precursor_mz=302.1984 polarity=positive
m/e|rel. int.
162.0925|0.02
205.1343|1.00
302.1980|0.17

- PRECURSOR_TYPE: [M+H]+
- Which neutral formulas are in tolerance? C14H28N3O2P (-2.6 ppm), C16H23N5O (+2.9 ppm), C11H23F4N5 (+7.2 ppm), C13H27N5OS (-8.3 ppm); 10 CHNOPSFCl formulas within 10 ppm
- what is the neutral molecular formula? C16H23N5O
- For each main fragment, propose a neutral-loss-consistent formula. 205.1343 C12H17N2O+
- Functional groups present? methoxy, tertiary amine, aniline nitrogen, benzene ring, piperazine
- Molecular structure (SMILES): COc1cccc(N2CCN(Cc3nnc(C)n3C)CC2)c1
- Which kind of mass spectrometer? Bruker timsTOF Pro 2
- Collision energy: 20 eV
- CCS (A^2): 170.3
